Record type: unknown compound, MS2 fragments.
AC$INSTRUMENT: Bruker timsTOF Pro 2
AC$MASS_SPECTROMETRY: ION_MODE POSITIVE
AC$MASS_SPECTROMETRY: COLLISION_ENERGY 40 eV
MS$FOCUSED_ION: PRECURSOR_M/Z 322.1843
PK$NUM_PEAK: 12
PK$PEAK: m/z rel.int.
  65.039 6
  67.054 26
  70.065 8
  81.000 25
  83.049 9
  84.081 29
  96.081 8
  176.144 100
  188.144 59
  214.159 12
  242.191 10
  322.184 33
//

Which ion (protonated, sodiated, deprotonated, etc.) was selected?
[M+H]+
What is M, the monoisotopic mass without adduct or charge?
321.1763
How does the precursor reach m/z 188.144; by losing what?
C5H10O2S
Structurally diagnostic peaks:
84.081 = tetrahydropyridinium (piperidine type)
Formula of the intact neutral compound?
C18H27NO2S
Total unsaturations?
6
Connectivity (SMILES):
O=S(C)(=O)CC1(CN2CCC(c3ccccc3C)CC2)CC1
